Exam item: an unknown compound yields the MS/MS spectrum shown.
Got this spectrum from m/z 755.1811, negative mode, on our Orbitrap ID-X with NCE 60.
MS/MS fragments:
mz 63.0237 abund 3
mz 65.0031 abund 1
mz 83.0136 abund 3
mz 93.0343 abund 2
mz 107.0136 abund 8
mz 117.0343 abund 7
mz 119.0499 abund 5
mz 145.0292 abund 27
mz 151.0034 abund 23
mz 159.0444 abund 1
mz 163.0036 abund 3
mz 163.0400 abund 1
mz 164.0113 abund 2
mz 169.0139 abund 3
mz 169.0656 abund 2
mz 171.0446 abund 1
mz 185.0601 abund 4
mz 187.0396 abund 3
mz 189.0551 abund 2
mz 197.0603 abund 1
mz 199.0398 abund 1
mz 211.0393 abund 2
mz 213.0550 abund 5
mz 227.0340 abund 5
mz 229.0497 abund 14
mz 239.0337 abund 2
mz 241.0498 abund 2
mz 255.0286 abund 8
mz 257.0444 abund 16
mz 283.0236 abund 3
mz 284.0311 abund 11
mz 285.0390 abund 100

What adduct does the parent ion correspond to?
[M-H]-
Monoisotopic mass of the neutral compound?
756.1902
Molecular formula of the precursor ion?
C36H35O18-
What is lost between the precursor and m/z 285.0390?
C21H26O12
Is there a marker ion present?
151.0034 = flavonoid A-ring RDA ion (1,3A-)
Predicted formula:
C36H36O18
Anyone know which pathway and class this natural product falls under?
Shikimates and Phenylpropanoids > Flavonoids > Flavonols
Report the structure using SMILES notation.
O=C(C=Cc1ccc(O)cc1)OC1C(Oc2c(-c3ccc(O)cc3)oc3cc(OC4OC(CO)C(O)C(O)C4O)cc(O)c3c2=O)OC(CO)C(O)C1O
